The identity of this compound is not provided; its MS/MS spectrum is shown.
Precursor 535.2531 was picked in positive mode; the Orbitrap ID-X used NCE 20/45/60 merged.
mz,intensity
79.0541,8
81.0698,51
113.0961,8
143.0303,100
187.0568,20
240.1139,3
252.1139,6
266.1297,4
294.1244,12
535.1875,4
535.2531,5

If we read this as [M+H]+, the neutral should be 535.2531 - 1.0073 = 534.2458 Da.
With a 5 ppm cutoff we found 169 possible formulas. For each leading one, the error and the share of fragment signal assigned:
C22H39FN6O4S2 0.0 ppm, 100%
C28H37F2N2O4P -0.1 ppm, 100%
C27H33F3N4O4 +0.8 ppm, 100%
C22H31FN10O5 -0.9 ppm, 100%
C30H32F2N4O3 +3.0 ppm, 100%
C30H32F2N4O3 and C27H33F3N4O4 tie on the fragments. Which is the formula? C30H32F2N4O3 (+3.0 ppm, RDBE 16).
Which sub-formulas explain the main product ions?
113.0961 C7H13O+, loss of C23H20F2N4O2
81.0698 C6H9+, loss of C24H24F2N4O3
79.0541 C6H7+, loss of C24H26F2N4O3
Top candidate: Inobrodib, C30H32F2N4O3, SMILES COC1CCC(n2c(C3CCCC(=O)N3c3ccc(F)c(F)c3)nc3cc(-c4c(C)noc4C)ccc32)CC1
